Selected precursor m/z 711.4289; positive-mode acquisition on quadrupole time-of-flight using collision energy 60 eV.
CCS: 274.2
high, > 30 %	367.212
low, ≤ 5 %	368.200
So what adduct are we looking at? [2M+Na]+
Predicted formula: C19H28N4O2
